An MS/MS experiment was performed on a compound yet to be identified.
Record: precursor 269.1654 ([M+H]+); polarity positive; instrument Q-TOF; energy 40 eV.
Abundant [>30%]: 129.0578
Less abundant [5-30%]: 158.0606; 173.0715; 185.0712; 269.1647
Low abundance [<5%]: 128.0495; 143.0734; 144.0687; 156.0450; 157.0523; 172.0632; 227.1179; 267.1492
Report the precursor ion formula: C17H21N2O+. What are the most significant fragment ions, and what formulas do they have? 185.0712 C11H9N2O+; 173.0715 C10H9N2O+; 158.0606 C10H8NO+; 129.0578 C9H7N+. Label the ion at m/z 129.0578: C9H7N+. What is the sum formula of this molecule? C17H20N2O. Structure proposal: CC(C)(CNC(=O)c1cccc2cnccc12)C1CC1.
